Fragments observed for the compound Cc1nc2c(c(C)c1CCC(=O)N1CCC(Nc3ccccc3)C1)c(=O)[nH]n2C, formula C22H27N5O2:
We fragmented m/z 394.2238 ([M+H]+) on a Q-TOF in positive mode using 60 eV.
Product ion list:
strong (>30%): 190.0985 [C10H12N3O+]
medium (5-30%): 175.0754 161.0849 118.0658 [C8H8N+] 133.0867 146.0608 [C9H8NO+]
weak (<5%): 232.1083 [C12H14N3O2+] 121.0770 [C7H9N2+] 204.1136 [C11H14N3O+] 132.0814 [C9H10N+] 217.0851 [C11H11N3O2+] 120.0812 [C8H10N+] 91.0546 [C7H7+]
Collision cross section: 188.4
